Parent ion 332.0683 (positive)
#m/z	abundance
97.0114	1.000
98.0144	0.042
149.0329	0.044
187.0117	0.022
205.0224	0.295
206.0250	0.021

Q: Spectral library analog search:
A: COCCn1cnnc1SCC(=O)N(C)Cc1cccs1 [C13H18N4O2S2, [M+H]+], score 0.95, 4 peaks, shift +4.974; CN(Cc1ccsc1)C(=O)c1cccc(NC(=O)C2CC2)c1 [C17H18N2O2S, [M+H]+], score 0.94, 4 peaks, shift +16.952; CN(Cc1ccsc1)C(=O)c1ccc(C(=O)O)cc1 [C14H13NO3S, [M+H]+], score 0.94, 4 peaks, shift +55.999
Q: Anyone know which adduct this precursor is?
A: [M+H]+
Q: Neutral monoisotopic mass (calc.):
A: 331.0602
Q: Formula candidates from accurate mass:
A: C16H14FN3S2 (-0.9 ppm), C13H12F3N3O2S (+2.4 ppm), C10H11ClF5N5 (-3.9 ppm); 86 CHNOPSFCl formulas within 10 ppm
Q: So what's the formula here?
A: C13H12F3N3O2S
Q: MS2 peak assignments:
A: 205.0224 C7H4F3N2O2+, 149.0329 C5H4F3N2+
Q: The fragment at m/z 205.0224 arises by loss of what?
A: C6H9NS
Q: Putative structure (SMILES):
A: CN(Cc1ccsc1)C(=O)Nc1cc(C(F)(F)F)c[nH]c1=O
Q: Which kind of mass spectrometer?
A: Bruker timsTOF Pro 2
Q: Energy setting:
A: 40 eV
Q: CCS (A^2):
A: 164.2
